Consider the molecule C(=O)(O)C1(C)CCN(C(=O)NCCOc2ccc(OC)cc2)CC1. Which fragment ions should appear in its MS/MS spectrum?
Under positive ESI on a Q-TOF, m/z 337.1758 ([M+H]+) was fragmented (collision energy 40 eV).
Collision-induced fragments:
81.070 226 C6H9+
82.065 353 C5H8N+
98.097 836 C6H12N+
99.055 169 C4H7N2O+
124.076 155 C7H10NO+
142.087 999 C7H12NO2+
170.082 217 C8H12NO3+
213.124 624 C10H17N2O3+
Ion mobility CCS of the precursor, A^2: 185.9
